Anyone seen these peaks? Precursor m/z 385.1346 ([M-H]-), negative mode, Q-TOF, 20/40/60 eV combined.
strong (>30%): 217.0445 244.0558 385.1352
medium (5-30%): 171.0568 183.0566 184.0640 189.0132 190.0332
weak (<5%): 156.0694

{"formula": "C19H22N4O3S", "smiles": "CC(NC(=O)Nc1nc(-c2ccc3c(c2)CCC(=O)N3)cs1)C1CCOC1"}
